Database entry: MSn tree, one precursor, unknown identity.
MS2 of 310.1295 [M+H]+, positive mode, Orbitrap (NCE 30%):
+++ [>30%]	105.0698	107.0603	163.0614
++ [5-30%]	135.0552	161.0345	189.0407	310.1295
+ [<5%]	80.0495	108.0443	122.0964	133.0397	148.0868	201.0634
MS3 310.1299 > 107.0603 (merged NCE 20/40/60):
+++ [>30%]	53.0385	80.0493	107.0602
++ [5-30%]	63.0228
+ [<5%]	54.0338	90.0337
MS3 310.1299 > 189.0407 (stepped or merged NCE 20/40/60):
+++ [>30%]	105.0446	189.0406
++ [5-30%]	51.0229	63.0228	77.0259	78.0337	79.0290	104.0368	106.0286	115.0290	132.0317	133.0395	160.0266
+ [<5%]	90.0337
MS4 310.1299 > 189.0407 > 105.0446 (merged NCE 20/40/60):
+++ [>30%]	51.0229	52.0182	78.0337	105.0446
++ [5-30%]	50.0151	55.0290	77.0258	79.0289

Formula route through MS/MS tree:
C16H16N5O2+ -(C8H11N)-> C8H5N4O2+
{"formula": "C16H15N5O2", "smiles": "O=C(NCCc1ccccc1)Nc1ccc2[nH]nnc(=O)c2c1"}
